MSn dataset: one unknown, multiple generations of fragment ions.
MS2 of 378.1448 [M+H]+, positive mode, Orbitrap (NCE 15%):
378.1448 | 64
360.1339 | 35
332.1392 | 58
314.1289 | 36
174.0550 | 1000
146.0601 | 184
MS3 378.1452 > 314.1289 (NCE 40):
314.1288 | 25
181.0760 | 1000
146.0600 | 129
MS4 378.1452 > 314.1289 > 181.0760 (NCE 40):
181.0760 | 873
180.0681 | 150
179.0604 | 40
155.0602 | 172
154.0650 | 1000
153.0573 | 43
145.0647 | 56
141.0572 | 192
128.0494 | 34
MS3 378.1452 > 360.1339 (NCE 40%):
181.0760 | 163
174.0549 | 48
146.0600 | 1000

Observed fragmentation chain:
C21H20N3O4+ -(CH4O3)-> C20H16N3O+ -(C8H7NO)-> C12H9N2+
C21H20N3O4+ -(H2O)-> C21H18N3O3+
Q: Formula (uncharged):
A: C21H19N3O4
Q: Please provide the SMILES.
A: O=C(CN1Cc2ccccc2C1=O)NC(Cc1c[nH]c2ccccc12)C(=O)O
